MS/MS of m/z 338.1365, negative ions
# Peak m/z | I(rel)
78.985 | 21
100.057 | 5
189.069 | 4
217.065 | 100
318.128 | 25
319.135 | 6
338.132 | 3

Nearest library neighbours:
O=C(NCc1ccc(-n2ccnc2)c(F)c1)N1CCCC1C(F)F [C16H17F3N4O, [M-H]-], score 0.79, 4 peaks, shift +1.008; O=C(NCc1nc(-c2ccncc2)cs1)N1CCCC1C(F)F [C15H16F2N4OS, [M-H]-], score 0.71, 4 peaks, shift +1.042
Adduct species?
[M-H]-
Predicted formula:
C13H23F2N3O3S
Suggested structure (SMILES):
N1(C(=O)NCC2CCN(S(C)(=O)=O)CC2)CCCC1C(F)F
Instrument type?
Bruker timsTOF Pro 2
Energy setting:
20/40 eV combined
CCS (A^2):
176.0
